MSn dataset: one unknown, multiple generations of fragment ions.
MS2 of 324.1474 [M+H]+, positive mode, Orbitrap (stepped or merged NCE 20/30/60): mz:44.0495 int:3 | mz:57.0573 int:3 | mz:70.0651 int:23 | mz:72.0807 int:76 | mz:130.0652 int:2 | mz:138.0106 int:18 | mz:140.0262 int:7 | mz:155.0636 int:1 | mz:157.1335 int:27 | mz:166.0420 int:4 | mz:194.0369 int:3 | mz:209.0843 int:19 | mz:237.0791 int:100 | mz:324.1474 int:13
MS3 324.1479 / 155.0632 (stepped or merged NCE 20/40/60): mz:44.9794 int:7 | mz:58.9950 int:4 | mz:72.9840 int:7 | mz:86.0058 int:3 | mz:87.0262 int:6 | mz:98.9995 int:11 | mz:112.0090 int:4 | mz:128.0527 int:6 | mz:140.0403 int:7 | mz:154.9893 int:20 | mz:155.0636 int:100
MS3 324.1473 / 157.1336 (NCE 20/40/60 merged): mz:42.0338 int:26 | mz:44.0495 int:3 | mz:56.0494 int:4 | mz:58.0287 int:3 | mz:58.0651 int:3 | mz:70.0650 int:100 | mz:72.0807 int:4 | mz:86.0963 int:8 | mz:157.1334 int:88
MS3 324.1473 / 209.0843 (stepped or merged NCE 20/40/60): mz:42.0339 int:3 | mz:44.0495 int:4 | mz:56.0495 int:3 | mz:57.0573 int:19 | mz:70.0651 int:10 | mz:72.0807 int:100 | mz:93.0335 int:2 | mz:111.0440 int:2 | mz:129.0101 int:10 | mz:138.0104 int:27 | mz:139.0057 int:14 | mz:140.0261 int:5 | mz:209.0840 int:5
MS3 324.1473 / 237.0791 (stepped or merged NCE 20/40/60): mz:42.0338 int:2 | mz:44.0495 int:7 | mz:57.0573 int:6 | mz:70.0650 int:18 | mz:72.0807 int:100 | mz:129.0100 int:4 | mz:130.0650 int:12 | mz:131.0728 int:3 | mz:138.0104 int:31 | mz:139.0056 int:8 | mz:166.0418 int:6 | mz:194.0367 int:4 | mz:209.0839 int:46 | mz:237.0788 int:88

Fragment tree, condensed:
C16H23ClN3O2+, minus C8H6ClNO gives C8H17N2O+
C16H23ClN3O2+, minus C5H9NO2 gives C11H14ClN2+
C16H23ClN3O2+, minus C4H9NO gives C12H14ClN2O+
{"formula": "C16H22ClN3O2", "smiles": "CC(C)NC(=O)CN(C)C1CCN(c2ccccc2Cl)C1=O"}
